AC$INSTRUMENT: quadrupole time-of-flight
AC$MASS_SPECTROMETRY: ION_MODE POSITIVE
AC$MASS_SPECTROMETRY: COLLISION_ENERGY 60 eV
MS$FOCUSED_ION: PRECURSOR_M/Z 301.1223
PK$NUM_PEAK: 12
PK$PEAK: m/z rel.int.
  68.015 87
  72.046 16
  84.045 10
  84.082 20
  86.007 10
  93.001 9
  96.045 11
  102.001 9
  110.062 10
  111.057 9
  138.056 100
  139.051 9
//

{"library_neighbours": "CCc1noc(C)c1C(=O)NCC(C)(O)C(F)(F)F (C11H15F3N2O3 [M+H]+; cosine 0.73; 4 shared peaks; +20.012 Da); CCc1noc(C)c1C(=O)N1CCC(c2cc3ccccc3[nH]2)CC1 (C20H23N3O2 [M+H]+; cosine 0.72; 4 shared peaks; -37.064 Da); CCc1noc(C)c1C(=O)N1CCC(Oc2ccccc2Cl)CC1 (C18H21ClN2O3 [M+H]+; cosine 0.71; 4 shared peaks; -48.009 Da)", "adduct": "[M+H]+", "formula": "C13H20N2O4S", "fragments": "138.056 C7H8NO2+, 84.082 C5H10N+, 68.015 C3H2NO+", "rdbe": "5", "groups": "amide, sulfone", "smiles": "CC(C)c1cc(C(=O)N2CCS(=O)(=O)C(C)C2C)on1"}
